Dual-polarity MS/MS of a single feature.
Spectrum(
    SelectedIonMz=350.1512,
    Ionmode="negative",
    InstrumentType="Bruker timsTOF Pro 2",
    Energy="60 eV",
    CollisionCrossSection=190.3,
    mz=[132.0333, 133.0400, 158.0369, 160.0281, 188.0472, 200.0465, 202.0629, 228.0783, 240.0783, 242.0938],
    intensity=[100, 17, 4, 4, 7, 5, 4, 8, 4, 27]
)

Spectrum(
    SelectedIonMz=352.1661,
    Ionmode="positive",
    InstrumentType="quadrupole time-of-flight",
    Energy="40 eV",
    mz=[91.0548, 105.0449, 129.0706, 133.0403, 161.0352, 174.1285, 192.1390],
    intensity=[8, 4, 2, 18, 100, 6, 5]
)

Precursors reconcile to 351.1585 from 350.1512 as [M-H]-, 351.1588 from 352.1661 as [M+H]+.
FORMULA	C20H21N3O3
FRAGMENTS	from the [M+H]+ precursor, 192.1390 C12H18NO+, 174.1285 C12H16N+, 161.0352 C8H5N2O2+, 133.0403 C7H5N2O+, 91.0548 C7H7+
SMILES	O=C(c1ccc2[nH]c(=O)[nH]c2c1)N1CCCC1(CO)Cc1ccccc1
NAME	5-[2-benzyl-2-(hydroxymethyl)pyrrolidine-1-carbonyl]-2,3-dihydro-1H-1,3-benzodiazol-2-one
